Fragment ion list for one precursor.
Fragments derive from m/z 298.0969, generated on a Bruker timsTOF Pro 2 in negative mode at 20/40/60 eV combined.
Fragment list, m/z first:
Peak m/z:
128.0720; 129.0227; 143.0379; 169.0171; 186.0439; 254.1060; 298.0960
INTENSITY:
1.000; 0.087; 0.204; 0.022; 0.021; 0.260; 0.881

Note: [M-H]- assumed; M = 298.0969 + 1.0073 = 299.1042 Da.
Taking C13H18ClN3O3 from the 34 candidates at 10 ppm (+1.7 ppm error, RDBE 6).
Annotated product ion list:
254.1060 C12H17ClN3O-, loss of carbon dioxide (CO2)
143.0379 C6H8ClN2-, loss of C7H9NO3
129.0227 C5H6ClN2-, loss of C8H11NO3
128.0720 C6H10NO2-, loss of C7H7ClN2O
Which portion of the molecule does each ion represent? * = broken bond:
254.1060 *C(C)(NC(=O)Cn1nc(C)c(Cl)c1C)C1CC1
143.0379 *Cn1nc(C)c(Cl)c1C
129.0227 *n1nc(C)c(Cl)c1C
128.0720 *NC(C)(C(=O)O)C1CC1
Taken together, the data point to 2-[2-(4-chloro-3,5-dimethyl-1H-pyrazol-1-yl)acetamido]-2-cyclopropylpropanoic acid (C13H18ClN3O3; Cc1nn(CC(=O)NC(C)(C(=O)O)C2CC2)c(C)c1Cl).
